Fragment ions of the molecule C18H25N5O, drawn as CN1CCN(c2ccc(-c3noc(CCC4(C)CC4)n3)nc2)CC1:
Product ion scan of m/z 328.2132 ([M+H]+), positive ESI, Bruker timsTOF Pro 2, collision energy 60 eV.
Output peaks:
{"m_z": [92.0498,97.0763,105.0451,119.0610,131.0611,144.0564,146.0717,148.0512,161.0826,162.0668,202.0858,271.1556], "rel_int": [0.23,0.16,0.12,0.69,0.17,0.17,0.83,0.13,0.41,1.00,0.13,0.16]}
Collision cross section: 199.1
